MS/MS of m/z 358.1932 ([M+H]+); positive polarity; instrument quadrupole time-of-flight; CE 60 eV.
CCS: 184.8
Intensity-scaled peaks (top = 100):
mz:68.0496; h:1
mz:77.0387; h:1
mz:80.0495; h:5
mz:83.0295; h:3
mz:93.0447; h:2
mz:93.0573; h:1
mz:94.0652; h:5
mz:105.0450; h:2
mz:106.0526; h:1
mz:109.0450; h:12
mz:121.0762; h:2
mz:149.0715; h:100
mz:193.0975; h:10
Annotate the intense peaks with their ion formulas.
193.0975 C10H13N2O2+, 149.0715 C8H9N2O+, 109.0450 C7H6F+, 80.0495 C5H6N+
Notable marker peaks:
109.0450 = fluorobenzyl
What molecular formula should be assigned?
C20H24FN3O2
Rings/DBs:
10
Structure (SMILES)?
CC1Cc2c(C(=O)N(Cc3cccc(F)c3)C3CC3)nn(C)c2C(C)O1
